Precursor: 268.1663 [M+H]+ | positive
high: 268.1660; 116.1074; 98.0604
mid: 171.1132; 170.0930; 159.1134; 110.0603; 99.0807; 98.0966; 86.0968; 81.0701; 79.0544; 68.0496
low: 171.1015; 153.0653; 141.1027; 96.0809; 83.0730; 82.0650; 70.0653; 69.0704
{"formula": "C13H21N3O3", "smiles": "Cc1noc(C)c1CNC(=O)NC1CCOC1(C)C", "instrument": "Bruker timsTOF Pro 2", "collision_energy": "stepped 20/40/60 eV", "ccs": "159.3"}
